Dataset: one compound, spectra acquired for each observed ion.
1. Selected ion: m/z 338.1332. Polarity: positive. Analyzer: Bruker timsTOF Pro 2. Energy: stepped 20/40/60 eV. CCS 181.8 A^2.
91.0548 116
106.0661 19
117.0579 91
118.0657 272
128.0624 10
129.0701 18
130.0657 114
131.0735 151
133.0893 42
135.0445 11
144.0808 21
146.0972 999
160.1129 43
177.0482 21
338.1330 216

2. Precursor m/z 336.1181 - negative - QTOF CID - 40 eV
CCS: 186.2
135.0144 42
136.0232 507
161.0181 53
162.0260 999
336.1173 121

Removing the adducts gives 337.1259 from 338.1332 as [M+H]+; 337.1254 from 336.1181 as [M-H]-.
Deduce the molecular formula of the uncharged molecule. C19H19N3OS. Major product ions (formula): from the [M-H]- precursor, 162.0260 C8H6N2S-; 161.0181 C8H5N2S-; 136.0232 C7H6NS-; 135.0144 C7H5NS-. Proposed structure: CC1Cc2ccccc2N1CC(=O)Nc1sc2c(c1C#N)CCC2.
